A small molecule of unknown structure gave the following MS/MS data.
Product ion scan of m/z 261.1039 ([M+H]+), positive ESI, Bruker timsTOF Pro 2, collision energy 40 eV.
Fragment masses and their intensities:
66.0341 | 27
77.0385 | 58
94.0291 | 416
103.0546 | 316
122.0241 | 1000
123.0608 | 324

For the [M+H]+ case the neutral comes to 261.1039 - 1.0073 = 260.0966 Da.
formula_candidates=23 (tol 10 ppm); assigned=C14H13FN2O2; error=+2.0 ppm; rdbe=9
Assigned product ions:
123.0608 C8H8F+, loss of C6H6N2O2
122.0241 C6H4NO2+, loss of C8H10FN
103.0546 C8H7+, loss of C6H7FN2O2
94.0291 C5H4NO+, loss of C9H10FNO
77.0385 C6H5+, loss of C8H9FN2O2; phenyl
The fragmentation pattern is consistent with c1(C(=O)NCCc2ccc(F)cc2)cccnc1O, formula C14H13FN2O2.
